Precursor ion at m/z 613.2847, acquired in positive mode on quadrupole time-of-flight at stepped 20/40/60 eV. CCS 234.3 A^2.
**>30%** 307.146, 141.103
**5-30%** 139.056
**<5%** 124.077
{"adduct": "[2M+H]+", "formula": "C16H19FN2O3", "fragments": "307.146 C16H20FN2O3+, 141.103 C7H13N2O+, 139.056 C8H8FO+", "name": "(4aR,7aS)-1-[2-(3-fluoro-4-methoxyphenyl)acetyl]-octahydro-1H-pyrrolo[3,4-b]pyridin-5-one", "smiles": "COc1ccc(CC(=O)N2CCCC3C(=O)NCC32)cc1F"}
